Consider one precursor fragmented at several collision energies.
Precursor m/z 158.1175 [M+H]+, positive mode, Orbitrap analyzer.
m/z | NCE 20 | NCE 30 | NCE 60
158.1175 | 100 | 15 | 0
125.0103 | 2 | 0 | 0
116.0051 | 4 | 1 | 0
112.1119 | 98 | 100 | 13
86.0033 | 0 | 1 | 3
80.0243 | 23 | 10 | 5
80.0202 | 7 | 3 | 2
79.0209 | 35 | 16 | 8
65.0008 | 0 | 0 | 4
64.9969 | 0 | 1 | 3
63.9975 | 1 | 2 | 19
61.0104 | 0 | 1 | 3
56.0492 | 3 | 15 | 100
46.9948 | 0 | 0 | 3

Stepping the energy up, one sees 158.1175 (C8H16NO2+) lose its lead to 56.0492 (C3H6N+).
fragments: 112.1119 C7H14N+, 56.0492 C3H6N+
formula: C8H15NO2
name: 4,4-dimethylpiperidine-2-carboxylic Acid
smiles: CC1(C)CCNC(C(=O)O)C1
